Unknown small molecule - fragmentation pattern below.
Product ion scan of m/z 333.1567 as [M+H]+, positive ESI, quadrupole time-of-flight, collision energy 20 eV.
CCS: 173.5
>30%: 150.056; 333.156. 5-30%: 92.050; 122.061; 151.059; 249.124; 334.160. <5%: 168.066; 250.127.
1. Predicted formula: C16H20N4O4
2. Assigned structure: Cc1cnc(C(=O)N2CC(OC)CC2c2nc(C)no2)c(OC)c1
